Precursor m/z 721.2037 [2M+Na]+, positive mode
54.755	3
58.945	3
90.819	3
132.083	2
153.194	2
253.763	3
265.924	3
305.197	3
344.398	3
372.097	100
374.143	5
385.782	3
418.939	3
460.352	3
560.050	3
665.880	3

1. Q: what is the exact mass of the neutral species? 349.1063
2. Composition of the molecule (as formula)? C19H15N3O4
3. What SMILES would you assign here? Cc1nonc1NC(=O)c1oc2ccccc2c1COc1ccccc1
4. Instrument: Bruker timsTOF Pro 2
5. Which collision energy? 20 eV
6. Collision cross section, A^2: 261.7
